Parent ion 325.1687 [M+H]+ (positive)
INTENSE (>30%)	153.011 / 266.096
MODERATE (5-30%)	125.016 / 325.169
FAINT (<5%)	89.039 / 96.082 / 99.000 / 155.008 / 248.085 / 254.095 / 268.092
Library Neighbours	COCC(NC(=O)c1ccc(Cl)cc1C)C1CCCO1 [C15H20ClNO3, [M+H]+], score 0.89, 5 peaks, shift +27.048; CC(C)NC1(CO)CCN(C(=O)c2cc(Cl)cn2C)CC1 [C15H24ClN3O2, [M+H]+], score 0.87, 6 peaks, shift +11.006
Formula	C17H25ClN2O2
Smiles	CC(C)NC1(CO)CCN(C(=O)c2ccc(C)cc2Cl)CC1
Instrument	Bruker timsTOF Pro 2
Collision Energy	stepped 20/40/60 eV
Ccs	172.6
